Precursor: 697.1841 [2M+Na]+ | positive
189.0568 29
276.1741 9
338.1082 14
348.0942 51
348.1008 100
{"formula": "C16H19NO5S", "precursor_ion": "C32H38N2NaO10S2+", "smiles": "COc1ccc2oc(C)c(C(=O)N(C)C3CCS(=O)(=O)C3)c2c1", "instrument": "Bruker timsTOF Pro 2", "collision_energy": "stepped 20/40/60 eV", "ccs": "235.1"}
